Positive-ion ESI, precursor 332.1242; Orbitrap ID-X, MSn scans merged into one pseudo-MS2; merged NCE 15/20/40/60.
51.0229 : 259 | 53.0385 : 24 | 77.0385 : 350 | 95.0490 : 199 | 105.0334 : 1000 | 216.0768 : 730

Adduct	[M+H]+
Candidate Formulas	C16H17N3O5 (+0.3 ppm), C15H23FNO2PS (-0.6 ppm), C19H22ClNS (+2.3 ppm), C12H21F3NO4P (+2.7 ppm); 28 CHNOPSFCl formulas within 5 ppm
Formula	C16H17N3O5
Groups	amide; alcohol; benzene ring; pyrimidine
Name	N4-Benzoyl-2'-deoxycytidine
Smiles	O=C(Nc1ccn(C2CC(O)C(CO)O2)c(=O)n1)c1ccccc1
